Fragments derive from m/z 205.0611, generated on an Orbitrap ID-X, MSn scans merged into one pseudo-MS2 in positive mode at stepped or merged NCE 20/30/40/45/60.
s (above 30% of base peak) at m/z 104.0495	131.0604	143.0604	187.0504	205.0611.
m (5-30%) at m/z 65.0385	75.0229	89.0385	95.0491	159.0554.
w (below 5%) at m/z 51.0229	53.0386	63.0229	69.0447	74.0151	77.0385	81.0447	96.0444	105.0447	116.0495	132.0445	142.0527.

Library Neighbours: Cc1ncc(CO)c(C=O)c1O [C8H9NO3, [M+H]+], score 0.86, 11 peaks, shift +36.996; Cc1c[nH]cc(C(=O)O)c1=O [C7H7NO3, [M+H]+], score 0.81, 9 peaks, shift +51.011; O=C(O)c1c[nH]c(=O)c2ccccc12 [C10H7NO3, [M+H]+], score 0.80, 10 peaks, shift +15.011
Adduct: [M+H]+
Neutral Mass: 204.0535
Candidate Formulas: C10H8N2O3 (+1.6 ppm), C5H11F3N2OS (-2.9 ppm), C7H9FN2O4 (-4.0 ppm), C7H12ClF3O (+4.6 ppm); 5 CHNOPSFCl formulas within 5 ppm
Formula: C10H8N2O3
Fragments: 187.0504 C10H7N2O2+, 159.0554 C9H7N2O+, 143.0604 C9H7N2+, 131.0604 C8H7N2+, 95.0491 C6H7O+, 75.0229 C6H3+, 65.0385 C5H5+, 63.0229 C5H3+
Neutral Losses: H2O (water) to 187.0504, CH2O2 (formic acid (or H2O + CO)) to 159.0554
Groups: carboxylic acid; phenol; benzene ring; imidazole
Smiles: OC(=O)c1cc(-n2ccnc2)ccc1O
